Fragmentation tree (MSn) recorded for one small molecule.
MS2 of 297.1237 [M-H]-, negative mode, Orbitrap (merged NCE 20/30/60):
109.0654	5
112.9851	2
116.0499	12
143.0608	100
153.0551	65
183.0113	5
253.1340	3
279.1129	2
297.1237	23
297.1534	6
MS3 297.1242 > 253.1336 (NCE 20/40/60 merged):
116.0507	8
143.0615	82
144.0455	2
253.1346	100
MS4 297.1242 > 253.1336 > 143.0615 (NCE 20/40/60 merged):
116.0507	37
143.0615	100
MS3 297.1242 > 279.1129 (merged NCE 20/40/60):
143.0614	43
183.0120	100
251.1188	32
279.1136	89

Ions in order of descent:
C17H17N2O3- -(CO2)-> C16H17N2O- -(C7H10O)-> C9H7N2-
C17H17N2O3- -(H2O)-> C17H15N2O2-
{"formula": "C17H18N2O3", "smiles": "O=C(O)C1CCCCC1C(=O)Nc1cnc2ccccc2c1"}
